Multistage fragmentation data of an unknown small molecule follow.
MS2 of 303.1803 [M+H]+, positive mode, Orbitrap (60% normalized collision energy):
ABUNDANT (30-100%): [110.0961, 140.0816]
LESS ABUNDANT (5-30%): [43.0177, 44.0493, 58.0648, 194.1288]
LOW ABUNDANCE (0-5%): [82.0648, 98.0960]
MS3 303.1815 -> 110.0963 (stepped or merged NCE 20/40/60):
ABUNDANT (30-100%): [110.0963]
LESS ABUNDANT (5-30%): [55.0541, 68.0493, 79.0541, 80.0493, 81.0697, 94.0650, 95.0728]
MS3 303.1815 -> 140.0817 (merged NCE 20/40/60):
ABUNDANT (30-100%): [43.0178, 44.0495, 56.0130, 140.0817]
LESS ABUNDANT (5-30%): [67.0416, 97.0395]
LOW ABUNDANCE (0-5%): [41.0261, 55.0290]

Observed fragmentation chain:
C16H23N4O2+ -(C9H11N3O2)-> C7H12N+
C16H23N4O2+ -(C10H13NO)-> C6H10N3O+
What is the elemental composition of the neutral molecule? C16H22N4O2. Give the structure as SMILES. Cc1cccc(OCC2CCCN(Cc3noc(C)n3)C2)n1.
